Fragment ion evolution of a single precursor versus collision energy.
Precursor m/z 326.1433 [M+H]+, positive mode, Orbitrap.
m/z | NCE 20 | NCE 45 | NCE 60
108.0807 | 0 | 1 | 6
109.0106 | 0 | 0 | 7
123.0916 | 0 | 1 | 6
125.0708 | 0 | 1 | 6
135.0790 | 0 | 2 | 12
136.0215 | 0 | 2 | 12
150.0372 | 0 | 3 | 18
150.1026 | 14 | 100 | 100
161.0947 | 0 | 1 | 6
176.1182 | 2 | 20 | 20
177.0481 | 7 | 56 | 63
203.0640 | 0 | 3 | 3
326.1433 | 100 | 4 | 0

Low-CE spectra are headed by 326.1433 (C17H20N5S+); high-CE spectra are headed by 150.1026 (C8H12N3+).
Q: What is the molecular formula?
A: C17H19N5S
Q: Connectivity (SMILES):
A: CCc1cnc(N2CCN(c3nc4ccccc4s3)CC2)nc1
